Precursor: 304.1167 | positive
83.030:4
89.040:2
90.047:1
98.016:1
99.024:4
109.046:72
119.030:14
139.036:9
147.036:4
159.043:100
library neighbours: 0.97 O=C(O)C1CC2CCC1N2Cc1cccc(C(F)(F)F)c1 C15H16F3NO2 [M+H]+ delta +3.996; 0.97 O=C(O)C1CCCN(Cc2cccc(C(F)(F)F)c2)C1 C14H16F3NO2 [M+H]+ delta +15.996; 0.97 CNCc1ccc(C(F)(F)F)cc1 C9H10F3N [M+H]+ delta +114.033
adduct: [M+H]+
candidate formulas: C9H20ClF2N5S (-0.6 ppm), C14H16F3NO3 (+3.9 ppm), C9H17N7O3S (-6.4 ppm), C9H14F5N5O (-8.0 ppm), C7H22ClN7S2 (+9.1 ppm); 42 CHNOPSFCl formulas within 10 ppm
formula: C14H16F3NO3
fragments: 159.043 C8H6F3+
groups: carboxylic acid; amide; benzene ring; trifluoromethyl
name: 2,2-dimethyl-2-[methyl({[3-(trifluoromethyl)phenyl]methyl})carbamoyl]acetic acid
smiles: CN(Cc1cccc(C(F)(F)F)c1)C(=O)C(C)(C)C(=O)O
instrument: Bruker timsTOF Pro 2
collision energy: 60 eV
